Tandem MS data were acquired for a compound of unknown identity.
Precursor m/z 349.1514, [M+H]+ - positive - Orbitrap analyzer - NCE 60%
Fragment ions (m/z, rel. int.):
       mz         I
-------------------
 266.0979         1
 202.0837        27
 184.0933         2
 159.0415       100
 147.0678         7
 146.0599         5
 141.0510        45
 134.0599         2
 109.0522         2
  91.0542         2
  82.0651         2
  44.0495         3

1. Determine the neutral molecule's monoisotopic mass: 348.1449
2. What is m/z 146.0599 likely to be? C9H8NO+
3. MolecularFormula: C19H19F3N2O
4. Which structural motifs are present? tertiary amine; benzene ring; pyridine; piperidine; trifluoromethyl
5. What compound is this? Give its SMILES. O=c1cccc2n1CC1CC2CN(Cc2cccc(C(F)(F)F)c2)C1
